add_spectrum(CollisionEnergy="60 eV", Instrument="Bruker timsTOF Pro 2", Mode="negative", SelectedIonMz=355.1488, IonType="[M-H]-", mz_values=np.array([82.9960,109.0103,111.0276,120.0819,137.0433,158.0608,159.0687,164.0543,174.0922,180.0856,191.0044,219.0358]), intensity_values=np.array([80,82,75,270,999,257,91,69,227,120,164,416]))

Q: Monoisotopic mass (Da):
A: 356.1558
Q: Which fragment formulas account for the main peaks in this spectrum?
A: 219.0358 C11H9NO2S-; 191.0044 C9H5NO2S-; 180.0856 C10H14NS-; 174.0922 C11H12NO-; 159.0687 C10H9NO-; 158.0608 C10H8NO-; 137.0433 C8H9S-; 120.0819 C8H10N-
Q: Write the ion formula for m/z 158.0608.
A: C10H8NO-
Q: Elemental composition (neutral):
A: C20H24N2O2S
Q: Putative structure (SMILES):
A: Cc1ccc(C)c(NC(=O)CN(C)C(=O)c2csc3c2CCCC3)c1
